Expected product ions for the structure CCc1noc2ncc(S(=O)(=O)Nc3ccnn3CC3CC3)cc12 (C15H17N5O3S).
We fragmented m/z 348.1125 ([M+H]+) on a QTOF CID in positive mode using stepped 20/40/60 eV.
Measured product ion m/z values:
m/e	rel. int. [%]
83.048	21
96.056	19
121.040	15
137.095	34
266.034	48
294.065	48
320.082	52
348.113	100
